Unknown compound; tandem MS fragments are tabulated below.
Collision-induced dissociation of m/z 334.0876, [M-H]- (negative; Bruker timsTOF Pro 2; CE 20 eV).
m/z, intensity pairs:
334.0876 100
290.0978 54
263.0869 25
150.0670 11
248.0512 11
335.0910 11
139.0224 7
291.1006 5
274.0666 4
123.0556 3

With [M-H]- as the ion type, we get M = 334.0876 + 1.0073 = 335.0949.
Accurate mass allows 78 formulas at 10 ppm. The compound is C15H17N3O4S (+2.7 ppm, 9 rings plus double bonds).
Interpreting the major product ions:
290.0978 C14H16N3O2S-, loss of carbon dioxide (CO2)
274.0666 C13H12N3O2S-, loss of C2H4O2
248.0512 C11H10N3O2S-, loss of C4H6O2
150.0670 C7H8N3O-, loss of C8H8O3S
139.0224 C7H7OS-, loss of C8H9N3O3
Structure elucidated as CC(C)(C(=O)O)n1cc(NC(=O)c2cc3c(s2)CCOC3)cn1; its formula is C15H17N3O4S.
